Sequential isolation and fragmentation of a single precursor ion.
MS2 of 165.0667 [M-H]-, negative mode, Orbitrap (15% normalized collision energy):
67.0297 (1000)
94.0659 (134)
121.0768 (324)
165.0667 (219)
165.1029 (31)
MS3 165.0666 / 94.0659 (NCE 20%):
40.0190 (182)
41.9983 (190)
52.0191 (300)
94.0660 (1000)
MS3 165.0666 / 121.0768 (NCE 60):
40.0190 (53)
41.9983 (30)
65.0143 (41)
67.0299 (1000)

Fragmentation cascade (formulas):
C8H9N2O2-, minus CO2 gives C7H9N2-
Question: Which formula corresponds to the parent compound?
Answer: C8H10N2O2
Question: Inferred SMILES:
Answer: O=C(O)c1ccnn1CC1CC1
